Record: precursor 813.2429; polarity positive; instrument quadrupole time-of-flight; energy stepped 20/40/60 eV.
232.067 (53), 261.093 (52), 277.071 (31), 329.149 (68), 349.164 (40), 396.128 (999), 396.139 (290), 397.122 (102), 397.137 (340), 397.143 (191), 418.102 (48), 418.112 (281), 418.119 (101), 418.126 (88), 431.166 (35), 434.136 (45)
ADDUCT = [2M+Na]+
FORMULA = C19H17F4N3O2
GROUPS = amide, benzene ring, pyrrolidine, trifluoromethyl, aryl fluoride, alkyne
SMILES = CC(C)C#CC(=O)N1CCC(c2nc(-c3ccc(F)cc3)no2)(C(F)(F)F)C1
